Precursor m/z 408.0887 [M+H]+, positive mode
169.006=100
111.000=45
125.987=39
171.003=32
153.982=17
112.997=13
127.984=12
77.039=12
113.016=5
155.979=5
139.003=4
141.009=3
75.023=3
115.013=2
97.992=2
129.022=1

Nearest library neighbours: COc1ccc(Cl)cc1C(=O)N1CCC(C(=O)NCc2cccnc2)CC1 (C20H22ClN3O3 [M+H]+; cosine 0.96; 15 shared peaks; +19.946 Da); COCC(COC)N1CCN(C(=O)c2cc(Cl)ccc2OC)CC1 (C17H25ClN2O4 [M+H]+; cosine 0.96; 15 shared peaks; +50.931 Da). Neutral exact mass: 407.0803. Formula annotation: C19H19Cl2N3O3. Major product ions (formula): 169.006 C8H6ClO2+, 113.016 C6H6Cl+, 111.000 C6H4Cl+, 77.039 C6H5+. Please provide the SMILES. COc1ccc(Cl)cc1C(=O)N1CCC(C(=O)Nc2ccc(Cl)cn2)CC1. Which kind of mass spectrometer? Bruker timsTOF Pro 2. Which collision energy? 60 eV. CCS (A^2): 188.6.
